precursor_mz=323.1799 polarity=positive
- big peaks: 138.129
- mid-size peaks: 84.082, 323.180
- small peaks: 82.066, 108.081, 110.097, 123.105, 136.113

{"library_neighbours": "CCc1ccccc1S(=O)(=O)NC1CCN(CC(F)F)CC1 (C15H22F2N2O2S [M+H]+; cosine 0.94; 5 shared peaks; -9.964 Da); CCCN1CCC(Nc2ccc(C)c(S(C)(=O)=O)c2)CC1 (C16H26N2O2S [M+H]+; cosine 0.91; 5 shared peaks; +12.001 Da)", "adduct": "[M+H]+", "neutral_mass": "322.1715", "formula": "C17H26N2O2S", "rdbe": "6", "smiles": "C=C(C)CN1CCC(Nc2ccccc2S(=O)(=O)CC)CC1", "instrument": "Bruker timsTOF Pro 2", "collision_energy": "20/40/60 eV combined", "ccs": "169.6"}
